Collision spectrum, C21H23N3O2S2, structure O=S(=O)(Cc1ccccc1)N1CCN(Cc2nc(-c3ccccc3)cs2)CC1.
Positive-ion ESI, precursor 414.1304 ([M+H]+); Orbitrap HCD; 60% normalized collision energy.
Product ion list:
65.0385 21 C5H5+
70.0650 74 C4H8N+
84.0681 52 C4H8N2+
91.0541 999 C7H7+
97.0760 23 C5H9N2+
99.0916 43 C5H11N2+
134.0185 124
146.0965 26
174.0375 82 C10H8NS+
189.1388 34
